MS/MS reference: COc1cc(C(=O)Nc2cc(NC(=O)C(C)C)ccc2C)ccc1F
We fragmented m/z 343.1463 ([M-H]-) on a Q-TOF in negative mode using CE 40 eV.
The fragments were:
**WEAK [below 5%]** 242.0630 [C14H9FNO2-] 125.0415 [C7H6FO-] 327.1168 [C18H16FN2O3-] 89.0039 325.1367 [C19H18FN2O2-] 90.0111 [C6H2O-] 299.1211 [C17H16FN2O2-] 173.0359 [C9H5N2O2-] 273.1045 [C15H14FN2O2-] 257.0731 [C14H10FN2O2-]
**MEDIUM [5-30%]** 110.0178 [C6H3FO-] 147.0572 343.1467 [C19H20FN2O3-] 310.1129 [C18H15FN2O2-] 267.0577 [C15H8FN2O2-]
**STRONG [above 30% of base peak]** 285.0683 [C15H10FN2O3-] 217.0987 [C12H13N2O2-]
Collision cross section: 189.7
